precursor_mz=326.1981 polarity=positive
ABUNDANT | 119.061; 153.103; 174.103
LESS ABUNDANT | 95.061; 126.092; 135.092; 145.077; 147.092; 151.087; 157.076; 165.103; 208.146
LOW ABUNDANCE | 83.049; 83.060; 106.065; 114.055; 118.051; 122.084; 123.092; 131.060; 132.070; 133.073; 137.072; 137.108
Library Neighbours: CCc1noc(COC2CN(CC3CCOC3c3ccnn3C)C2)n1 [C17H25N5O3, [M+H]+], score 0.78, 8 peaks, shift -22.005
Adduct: [M+H]+
Formula: C18H23N5O
Precursor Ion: C18H24N5O+
Fragments: 174.103 C10H12N3+; 153.103 C8H13N2O+; 119.061 C7H7N2+
Smiles: Cn1nccc1C1OCCC1CNCCn1cnc2ccccc21
Instrument: Bruker timsTOF Pro 2
Collision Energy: 40 eV
Ccs: 172.5
